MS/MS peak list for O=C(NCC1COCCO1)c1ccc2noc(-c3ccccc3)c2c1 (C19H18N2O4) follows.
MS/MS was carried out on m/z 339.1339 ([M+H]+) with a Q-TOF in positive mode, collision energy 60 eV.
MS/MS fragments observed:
LARGE [> 30 %]: [139.0550, 140.0524, 166.0657 [C12H8N+]]
MEDIUM [5–30 %]: [105.0340 [C7H5O+], 165.0577 [C12H7N+], 194.0605 [C13H8NO+]]
SMALL [≤ 5 %]: [77.0387 [C6H5+], 115.0550, 129.0339, 193.0529 [C13H7NO+], 221.0471 [C14H7NO2+]]
Ion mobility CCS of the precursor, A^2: 184.6
